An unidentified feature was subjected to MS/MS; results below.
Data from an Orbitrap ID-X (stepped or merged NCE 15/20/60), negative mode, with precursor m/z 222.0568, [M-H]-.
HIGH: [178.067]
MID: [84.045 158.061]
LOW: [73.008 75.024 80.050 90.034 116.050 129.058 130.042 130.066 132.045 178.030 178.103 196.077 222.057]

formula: C11H10FNO3
smiles: O=C(O)c1cc(N2CCCC2=O)ccc1F
